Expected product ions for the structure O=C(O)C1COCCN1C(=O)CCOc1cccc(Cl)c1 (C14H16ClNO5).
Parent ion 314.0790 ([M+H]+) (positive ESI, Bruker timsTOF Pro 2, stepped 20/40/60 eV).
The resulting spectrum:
86.0603=100
132.0663=97
111.0004=41
141.0112=36
183.0216=22
268.0733=17
113.0161=11
186.0770=10
314.0790=9
77.0386=8
